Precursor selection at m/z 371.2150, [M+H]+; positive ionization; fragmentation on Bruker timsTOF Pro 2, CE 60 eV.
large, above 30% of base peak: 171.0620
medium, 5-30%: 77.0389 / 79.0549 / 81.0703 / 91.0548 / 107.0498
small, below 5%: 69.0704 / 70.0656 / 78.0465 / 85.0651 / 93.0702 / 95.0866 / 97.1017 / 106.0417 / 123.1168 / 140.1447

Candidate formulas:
C14H32ClFN6S (-1.2 ppm), C19H28F2N2O3 (+2.5 ppm), C17H25F3N6 (-4.2 ppm), C14H29ClF2N6O (+4.8 ppm), C12H31FN8S2 (-5.4 ppm); 51 CHNOPSFCl formulas within 10 ppm
Chemical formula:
C19H28F2N2O3
Loss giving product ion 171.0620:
C10H20N2O2
Characteristic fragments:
77.0389 = phenyl
Proposed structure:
C(F)(F)COc1cccc(CNC(=O)NCC2CCOC2C(C)(C)C)c1
